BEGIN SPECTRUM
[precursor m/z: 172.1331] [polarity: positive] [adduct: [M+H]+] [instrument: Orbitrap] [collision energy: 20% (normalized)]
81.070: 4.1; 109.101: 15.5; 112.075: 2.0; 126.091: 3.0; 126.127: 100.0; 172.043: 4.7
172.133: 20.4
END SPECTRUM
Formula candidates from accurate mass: C9H17NO2 (-0.6 ppm). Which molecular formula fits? C9H17NO2. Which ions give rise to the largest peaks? 126.127 C8H16N+; 109.101 C8H13+; 81.070 C6H9+. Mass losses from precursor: CH2O2 (formic acid (or H2O + CO)) to 126.127. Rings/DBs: 2. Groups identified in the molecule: carboxylic acid, primary amine. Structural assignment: CC(N)(C(=O)O)C1CCCCC1.
